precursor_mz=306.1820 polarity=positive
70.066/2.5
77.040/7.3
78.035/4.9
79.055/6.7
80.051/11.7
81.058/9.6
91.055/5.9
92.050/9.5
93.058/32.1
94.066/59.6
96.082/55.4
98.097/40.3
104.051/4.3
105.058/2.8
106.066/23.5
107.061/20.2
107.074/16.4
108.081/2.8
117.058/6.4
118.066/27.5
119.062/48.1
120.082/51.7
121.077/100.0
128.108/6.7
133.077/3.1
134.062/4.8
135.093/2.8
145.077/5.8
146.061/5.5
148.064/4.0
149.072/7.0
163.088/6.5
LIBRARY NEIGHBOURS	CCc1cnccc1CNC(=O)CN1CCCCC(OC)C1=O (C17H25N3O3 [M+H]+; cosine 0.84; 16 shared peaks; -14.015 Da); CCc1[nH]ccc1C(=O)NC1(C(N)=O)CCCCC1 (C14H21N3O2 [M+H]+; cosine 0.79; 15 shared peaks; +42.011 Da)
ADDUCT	[M+H]+
NEUTRAL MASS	305.1739
FORMULA	C16H23N3O3
FRAGMENTS	121.077 C7H9N2+, 119.062 C7H7N2+, 107.061 C6H7N2+, 106.066 C7H8N+, 98.097 C6H12N+, 96.082 C6H10N+, 94.066 C6H8N+, 93.058 C6H7N+
SMILES	COC1CCCCN(CC(=O)NCc2ccncc2C)C1=O
INSTRUMENT	Bruker timsTOF Pro 2
COLLISION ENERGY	60 eV
CCS	173.8
